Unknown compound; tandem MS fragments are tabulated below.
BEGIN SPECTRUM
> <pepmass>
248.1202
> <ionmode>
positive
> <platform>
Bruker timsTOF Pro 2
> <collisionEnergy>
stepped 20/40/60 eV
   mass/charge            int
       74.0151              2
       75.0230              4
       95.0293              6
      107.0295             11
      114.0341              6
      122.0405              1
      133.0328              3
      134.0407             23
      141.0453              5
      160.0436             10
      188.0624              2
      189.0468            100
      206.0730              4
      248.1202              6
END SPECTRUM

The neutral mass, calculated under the [M+H]+ assumption, is 248.1202 - 1.0073 = 247.1129 Da.
With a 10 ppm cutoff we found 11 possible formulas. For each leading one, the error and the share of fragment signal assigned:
C15H18ClN +0.6 ppm, 63%
C5H16ClF2N7 +2.2 ppm, 62%
C13H14FN3O +3.4 ppm, 100%
C6H11F2N9 +9.6 ppm, 28%
Peak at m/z 160.0436: consistent with C9H5FN2+ from C13H14FN3O, impossible for C15H18ClN.
Taking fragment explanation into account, C13H14FN3O ranks highest (+3.4 ppm; RDBE 8).
Fragment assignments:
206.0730 C10H9FN3O+, loss of propene (C3H6)
189.0468 C10H6FN2O+, loss of C3H9N
160.0436 C9H5FN2+, loss of C4H10NO
141.0453 C9H5N2+, loss of C4H10FNO
95.0293 C6H4F+, loss of C7H11N3O
All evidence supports C13H14FN3O with the connectivity CC(C)NC(=O)c1ccn(-c2ccccc2F)n1.
